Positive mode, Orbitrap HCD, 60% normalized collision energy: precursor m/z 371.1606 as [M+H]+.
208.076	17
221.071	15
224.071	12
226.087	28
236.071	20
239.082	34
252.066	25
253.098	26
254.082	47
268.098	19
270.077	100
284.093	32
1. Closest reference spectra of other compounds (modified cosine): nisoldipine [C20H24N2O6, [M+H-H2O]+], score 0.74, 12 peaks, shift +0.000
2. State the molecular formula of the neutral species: C20H22N2O5
3. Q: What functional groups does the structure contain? ester; methoxy; benzene ring; pyridine
4. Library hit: Dehydronitrosonisoldipine
5. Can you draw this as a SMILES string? COC(=O)c1c(C)nc(C)c(C(=O)OCC(C)C)c1-c1ccccc1N=O
